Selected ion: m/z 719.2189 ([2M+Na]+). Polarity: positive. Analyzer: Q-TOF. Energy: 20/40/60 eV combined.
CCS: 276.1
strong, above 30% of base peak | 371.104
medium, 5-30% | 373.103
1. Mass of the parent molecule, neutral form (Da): 348.1144
2. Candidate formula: C17H20N2O4S
